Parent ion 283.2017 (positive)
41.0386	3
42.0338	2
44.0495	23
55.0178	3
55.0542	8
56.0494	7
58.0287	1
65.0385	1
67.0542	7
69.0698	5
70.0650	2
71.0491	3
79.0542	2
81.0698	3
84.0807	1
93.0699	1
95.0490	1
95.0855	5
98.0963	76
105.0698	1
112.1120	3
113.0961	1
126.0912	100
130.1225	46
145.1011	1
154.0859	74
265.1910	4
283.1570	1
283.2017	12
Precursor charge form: [M+H]+
Which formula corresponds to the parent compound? C15H26N2O3
How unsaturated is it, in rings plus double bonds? 4
Structure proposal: O=C1CCCCCN1CC(=O)N1CCCCC1CCO
Instrument: Orbitrap ID-X, MSn scans merged into one pseudo-MS2
Which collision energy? stepped or merged NCE 15/20/30/40/60
